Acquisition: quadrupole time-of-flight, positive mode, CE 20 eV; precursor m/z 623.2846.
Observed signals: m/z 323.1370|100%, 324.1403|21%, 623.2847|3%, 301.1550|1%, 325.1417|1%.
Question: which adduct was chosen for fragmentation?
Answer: [2M+Na]+
Question: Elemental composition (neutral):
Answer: C17H20N2O3
Question: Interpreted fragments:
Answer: 323.1370 C17H20N2NaO3+
